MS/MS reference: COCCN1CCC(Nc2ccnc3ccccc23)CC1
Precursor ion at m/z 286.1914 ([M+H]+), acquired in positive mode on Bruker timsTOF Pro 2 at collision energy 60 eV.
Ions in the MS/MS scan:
(145.077 87%), (130.066 100%), (110.097 44%), (98.097 61%), (96.082 31%), (88.076 29%), (84.082 38%), (82.066 34%)
